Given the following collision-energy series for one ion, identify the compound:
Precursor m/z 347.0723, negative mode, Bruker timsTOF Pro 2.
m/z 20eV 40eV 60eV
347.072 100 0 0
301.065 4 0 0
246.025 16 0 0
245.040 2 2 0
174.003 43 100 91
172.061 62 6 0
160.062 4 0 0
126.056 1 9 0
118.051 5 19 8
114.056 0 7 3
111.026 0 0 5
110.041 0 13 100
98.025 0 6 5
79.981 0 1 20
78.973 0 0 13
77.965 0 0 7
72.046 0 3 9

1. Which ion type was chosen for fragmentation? [M-H]-
2. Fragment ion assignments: 174.003 C6H5FNO2S-, 172.061 C7H10NO4-, 118.051 C4H8NO3-, 79.981 H2NO2S-, 78.973 HNO2S-
3. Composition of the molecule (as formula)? C13H17FN2O6S
4. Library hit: 3-[3-(4-fluorobenzenesulfonamido)propanamido]-2-hydroxy-2-methylpropanoic acid
5. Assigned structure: CC(O)(CNC(=O)CCNS(=O)(=O)c1ccc(F)cc1)C(=O)O
